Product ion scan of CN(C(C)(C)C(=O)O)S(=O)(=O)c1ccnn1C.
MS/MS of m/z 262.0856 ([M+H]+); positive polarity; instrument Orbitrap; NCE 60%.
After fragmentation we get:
strong (>30%): 83.060 [C4H7N2+] 93.996 [CH4NO2S+]
medium (5-30%): 42.034 56.050 [C3H6N+] 81.045 [C4H5N2+] 97.040 145.007 [C4H5N2O2S+] 176.050 [C5H10N3O2S+]
weak (<5%): 54.034 [C3H4N+] 72.081 [C4H10N+] 82.053 [C4H6N2+] 91.054
